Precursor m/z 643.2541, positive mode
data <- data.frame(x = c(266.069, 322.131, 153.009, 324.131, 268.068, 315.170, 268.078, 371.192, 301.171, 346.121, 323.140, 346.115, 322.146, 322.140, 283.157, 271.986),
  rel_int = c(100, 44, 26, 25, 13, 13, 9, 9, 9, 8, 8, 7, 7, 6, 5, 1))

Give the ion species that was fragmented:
[2M+H]+
Which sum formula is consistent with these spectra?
C16H20ClN3O2
What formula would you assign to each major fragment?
322.131 C16H21ClN3O2+, 266.069 C12H13ClN3O2+, 153.009 C8H6ClO+
Which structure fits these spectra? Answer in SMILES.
n1nc(CN(C(=O)c2cccc(Cl)c2C)C(C)(C)C)oc1C
Instrument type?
Bruker timsTOF Pro 2
CE:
stepped 20/40/60 eV
CCS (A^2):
239.6
